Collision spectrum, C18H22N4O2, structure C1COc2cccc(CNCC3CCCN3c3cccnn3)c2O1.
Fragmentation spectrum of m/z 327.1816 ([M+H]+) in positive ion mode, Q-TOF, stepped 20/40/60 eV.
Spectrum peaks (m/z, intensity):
162.103 (I=100) C9H12N3+
149.060 (I=41) C9H9O2+
327.182 (I=37) C18H23N4O2+
120.056 (I=10) C6H6N3+
77.039 (I=7) C6H5+
134.072 (I=4) C7H8N3+
105.034 (I=4) C7H5O+
91.054 (I=4) C7H7+
103.054 (I=3) C8H7+
108.056 (I=3) C5H6N3+
121.064 (I=3) C8H9O+
93.070 (I=2) C7H9+
